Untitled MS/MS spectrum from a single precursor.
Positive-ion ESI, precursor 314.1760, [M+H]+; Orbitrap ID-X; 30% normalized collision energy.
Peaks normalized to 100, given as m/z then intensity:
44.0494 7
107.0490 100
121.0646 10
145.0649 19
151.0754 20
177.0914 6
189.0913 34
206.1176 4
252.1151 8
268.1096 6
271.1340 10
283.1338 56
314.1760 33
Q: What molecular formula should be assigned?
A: C19H23NO3
Q: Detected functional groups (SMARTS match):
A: phenol; methoxy; tertiary amine; benzene ring
Q: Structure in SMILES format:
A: COc1cc2c(cc1OC)C(Cc1ccc(O)cc1)N(C)CC2
Q: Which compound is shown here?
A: Armepavine
Q: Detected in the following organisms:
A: Nelumbo nucifera, Berberis integerrima, Berberis turcomanica, among others
